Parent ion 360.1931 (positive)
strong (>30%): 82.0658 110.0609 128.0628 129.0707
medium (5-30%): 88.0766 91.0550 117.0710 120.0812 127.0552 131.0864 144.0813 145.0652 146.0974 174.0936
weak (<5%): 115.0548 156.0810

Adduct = [M+H]+
Neutral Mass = 359.1845
Candidate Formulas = C11H30ClN7O2S (-3.3 ppm), C19H25N3O4 (+3.7 ppm), C15H29F3NO3P (+5.9 ppm), C13H26N7O3P (+6.5 ppm); 49 CHNOPSFCl formulas within 10 ppm
Formula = C19H25N3O4
Fragments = 129.0707 C10H9+; 110.0609 C6H8NO+; 82.0658 C5H8N+
Diagnostic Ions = 91.0550 = benzyl/tropylium
Smiles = COCCN1CC(C(=O)N2CC(C(N)=O)C(c3ccccc3)C2)CC1=O
Instrument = Bruker timsTOF Pro 2
Collision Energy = 60 eV
Ccs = 187.3
